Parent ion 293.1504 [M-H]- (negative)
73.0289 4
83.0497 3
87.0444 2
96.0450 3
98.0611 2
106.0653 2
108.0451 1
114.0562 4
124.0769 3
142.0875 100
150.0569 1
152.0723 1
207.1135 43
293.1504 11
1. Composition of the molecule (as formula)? C15H22N2O4
2. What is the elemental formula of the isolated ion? C15H21N2O4-
3. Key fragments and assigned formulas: 207.1135 C11H15N2O2-, 142.0875 C7H12NO2-, 114.0562 C5H8NO2-, 73.0289 C3H5O2-
4. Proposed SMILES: Cc1noc(C)c1CCC(=O)N(CC(C)C(=O)O)C1CC1
5. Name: 3-[N-cyclopropyl-3-(3,5-dimethyl-1,2-oxazol-4-yl)propanamido]-2-methylpropanoic acid
6. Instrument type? Bruker timsTOF Pro 2
7. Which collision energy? 20/40/60 eV combined
8. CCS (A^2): 181.9
